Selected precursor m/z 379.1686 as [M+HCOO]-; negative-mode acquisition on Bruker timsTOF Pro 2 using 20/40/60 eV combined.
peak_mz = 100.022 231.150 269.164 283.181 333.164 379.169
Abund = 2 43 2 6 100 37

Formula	C18H26N2O2S
Neutral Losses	CH2O2 (formic acid from the adduct) to 333.164
Smiles	O=C(NCC1(Cc2ccccc2)CCCC1)NC1CCS(=O)C1
